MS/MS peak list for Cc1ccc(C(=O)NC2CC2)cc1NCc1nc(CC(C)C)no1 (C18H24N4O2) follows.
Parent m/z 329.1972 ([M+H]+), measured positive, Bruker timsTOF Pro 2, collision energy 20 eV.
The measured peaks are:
{146.061, 8} C9H8NO+;{203.119, 12} C12H15N2O+;{272.140, 100} C15H18N3O2+;{329.197, 2} C18H25N4O2+
